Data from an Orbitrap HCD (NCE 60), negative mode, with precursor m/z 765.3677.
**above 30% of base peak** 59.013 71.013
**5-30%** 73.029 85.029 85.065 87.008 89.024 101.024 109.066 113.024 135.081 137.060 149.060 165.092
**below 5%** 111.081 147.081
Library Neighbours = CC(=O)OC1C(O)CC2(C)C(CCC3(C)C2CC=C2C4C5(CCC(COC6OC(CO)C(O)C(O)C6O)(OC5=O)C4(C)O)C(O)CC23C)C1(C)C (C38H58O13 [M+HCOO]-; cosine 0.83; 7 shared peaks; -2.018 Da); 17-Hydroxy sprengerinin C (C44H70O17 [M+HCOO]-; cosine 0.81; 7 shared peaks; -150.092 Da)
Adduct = [M+HCOO]-
Neutral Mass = 720.3721
Formula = C38H56O13
Precursor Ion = C39H57O15-
Fragments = 165.092 C10H13O2-; 137.060 C8H9O2-; 113.024 C5H5O3-; 101.024 C4H5O3-; 87.008 C3H3O3-; 85.029 C4H5O2-; 71.013 C3H3O2-; 59.013 C2H3O2-
Diagnostic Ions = 113.024 = hexuronic-acid or hexose ring fragment, 59.013 = acetate or sugar cross-ring ion
Class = Steroidal glycosides
Np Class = Terpenoids > Triterpenoids > Cucurbitane triterpenoids
Name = Arvenin I
Smiles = CC(=O)OC(C)(C)C=CC(=O)C(C)(O)C1C(O)CC2(C)C3CC=C4C(CC(OC5OC(CO)C(O)C(O)C5O)C(=O)C4(C)C)C3(C)C(=O)CC12C
